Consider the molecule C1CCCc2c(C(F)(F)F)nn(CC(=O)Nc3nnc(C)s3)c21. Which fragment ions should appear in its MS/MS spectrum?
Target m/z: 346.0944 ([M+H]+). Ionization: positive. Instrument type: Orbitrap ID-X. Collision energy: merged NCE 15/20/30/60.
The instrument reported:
75.001 17
99.001 9
116.028 80
132.068 10
133.076 8
136.056 8
156.062 15
163.067 11
183.073 60
203.079 41
231.074 30
346.094 100
